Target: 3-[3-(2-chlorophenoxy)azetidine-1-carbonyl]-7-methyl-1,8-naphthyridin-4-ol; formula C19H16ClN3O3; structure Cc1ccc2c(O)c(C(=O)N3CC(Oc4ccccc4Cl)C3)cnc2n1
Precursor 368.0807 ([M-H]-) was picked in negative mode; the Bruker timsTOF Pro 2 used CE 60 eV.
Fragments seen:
strong [above 30% of base peak]: 126.9955 [C6H4ClO-]
medium [5-30%]: 130.0518,159.0576
weak [below 5%]: 115.0290 [C7H3N2-],158.0480,184.0510 [C10H6N3O-]
CCS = 194.0
